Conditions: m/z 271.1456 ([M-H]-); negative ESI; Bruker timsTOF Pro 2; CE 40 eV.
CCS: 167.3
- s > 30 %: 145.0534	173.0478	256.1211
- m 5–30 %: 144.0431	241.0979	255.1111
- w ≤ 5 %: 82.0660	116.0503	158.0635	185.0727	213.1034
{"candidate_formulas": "C16H20N2O2 (+1.5 ppm), C14H25O3P (-4.6 ppm), C15H25ClO2 (-5.3 ppm), C11H20F4N2O (+6.2 ppm); 13 CHNOPSFCl formulas within 10 ppm", "formula": "C16H20N2O2", "fragments": "256.1211 C15H16N2O2-; 255.1111 C15H15N2O2-; 241.0979 C14H13N2O2-; 173.0478 C10H7NO2-; 145.0534 C9H7NO-", "smiles": "COc1ccc2[nH]c(C)c(C(=O)N3CCCCC3)c2c1", "name": "5-methoxy-2-methyl-3-(piperidine-1-carbonyl)-1H-indole"}
